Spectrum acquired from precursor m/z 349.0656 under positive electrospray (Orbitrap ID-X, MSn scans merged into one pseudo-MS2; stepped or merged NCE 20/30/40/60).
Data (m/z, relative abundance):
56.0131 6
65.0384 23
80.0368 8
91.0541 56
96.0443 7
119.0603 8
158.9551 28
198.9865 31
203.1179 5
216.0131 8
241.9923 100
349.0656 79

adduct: [M+H]+
formula: C15H17BrN4O
diagnostic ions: 91.0541 = benzyl/tropylium
rdbe: 9
smiles: O=C(NCc1ccccc1)N1CC(Cn2cc(Br)cn2)C1
